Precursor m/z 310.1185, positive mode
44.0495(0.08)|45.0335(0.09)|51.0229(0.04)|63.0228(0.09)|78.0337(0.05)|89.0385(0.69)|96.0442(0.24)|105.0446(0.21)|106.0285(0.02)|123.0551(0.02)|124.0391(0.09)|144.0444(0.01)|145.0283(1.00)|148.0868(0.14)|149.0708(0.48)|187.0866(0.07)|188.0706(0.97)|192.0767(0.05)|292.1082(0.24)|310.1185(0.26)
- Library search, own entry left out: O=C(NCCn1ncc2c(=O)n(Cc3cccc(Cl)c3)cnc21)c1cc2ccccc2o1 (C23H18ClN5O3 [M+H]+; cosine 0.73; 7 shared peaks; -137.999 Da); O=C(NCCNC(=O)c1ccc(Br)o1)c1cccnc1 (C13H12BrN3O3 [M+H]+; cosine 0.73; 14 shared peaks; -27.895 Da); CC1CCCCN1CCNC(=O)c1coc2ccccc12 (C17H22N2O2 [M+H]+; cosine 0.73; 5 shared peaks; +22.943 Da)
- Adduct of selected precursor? [M+H]+
- Possible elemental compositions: C17H15N3O3 (-0.4 ppm), C10H21ClN5O2P (-3.0 ppm), C12H24ClN3S2 (+3.9 ppm); 20 CHNOPSFCl formulas within 5 ppm
- Elemental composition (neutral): C17H15N3O3
- Exercise: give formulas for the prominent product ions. 292.1082 C17H14N3O2+, 188.0706 C11H10NO2+, 149.0708 C8H9N2O+, 148.0868 C8H10N3+, 145.0283 C9H5O2+, 105.0446 C6H5N2+, 89.0385 C7H5+, 63.0228 C5H3+
- Best-matching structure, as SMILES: O=C(NCCNC(=O)c1cc2ccccc2o1)c1ccccn1
- Instrument: Orbitrap ID-X, MSn scans merged into one pseudo-MS2
- Energy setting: stepped or merged NCE 20/30/40/60
